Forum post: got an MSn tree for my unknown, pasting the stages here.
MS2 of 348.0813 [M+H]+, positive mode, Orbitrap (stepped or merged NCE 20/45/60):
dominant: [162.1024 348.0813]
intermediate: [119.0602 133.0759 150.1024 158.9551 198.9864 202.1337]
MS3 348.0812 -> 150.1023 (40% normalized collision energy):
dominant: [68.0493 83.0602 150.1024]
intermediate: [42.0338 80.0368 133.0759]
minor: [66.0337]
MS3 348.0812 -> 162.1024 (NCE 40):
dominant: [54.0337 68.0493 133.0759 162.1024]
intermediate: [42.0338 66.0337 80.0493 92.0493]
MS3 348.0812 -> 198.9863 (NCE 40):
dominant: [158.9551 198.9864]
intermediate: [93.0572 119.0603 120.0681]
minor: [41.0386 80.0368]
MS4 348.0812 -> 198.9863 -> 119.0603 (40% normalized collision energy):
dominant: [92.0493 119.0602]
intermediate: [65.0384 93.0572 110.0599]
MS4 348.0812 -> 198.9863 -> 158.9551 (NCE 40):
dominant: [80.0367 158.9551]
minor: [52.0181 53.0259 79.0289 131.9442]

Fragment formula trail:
C15H19BrN5+ -(C7H7BrN2)-> C8H12N3+
C15H19BrN5+ -(C6H7BrN2)-> C9H12N3+
C15H19BrN5+ -(C8H11N3)-> C7H8BrN2+ -(BrH)-> C7H7N2+
C15H19BrN5+ -(C8H11N3)-> C7H8BrN2+ -(C3H4)-> C4H4BrN2+
1. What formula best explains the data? C15H18BrN5
2. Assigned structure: Cc1cc(N2CC(Cn3cc(Br)cn3)C2)nc(C2CC2)n1
